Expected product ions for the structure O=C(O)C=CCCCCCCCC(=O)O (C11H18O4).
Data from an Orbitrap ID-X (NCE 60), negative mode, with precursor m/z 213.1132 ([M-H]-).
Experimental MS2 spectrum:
43.019 = 0.45 C2H3O-
57.034 = 0.38 C3H5O-
69.034 = 1.00 C4H5O-
95.050 = 0.45 C6H7O-
97.066 = 0.55 C6H9O-
